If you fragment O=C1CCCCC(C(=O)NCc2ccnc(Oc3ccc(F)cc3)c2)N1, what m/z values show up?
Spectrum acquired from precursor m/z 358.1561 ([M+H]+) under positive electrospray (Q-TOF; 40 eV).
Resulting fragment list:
67.055 <13.2>
69.070 <19.1>
84.081 <30.8>
94.065 <7.8>
95.050 <8.1>
108.068 <3.5>
112.076 <57.1>
125.060 <3.6>
174.072 <32.6>
190.067 <13.7>
202.067 <7.5>
217.078 <24.8>
219.093 <100.0>
245.073 <6.7>
341.130 <3.1>
358.158 <7.2>
CCS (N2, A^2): 184.5
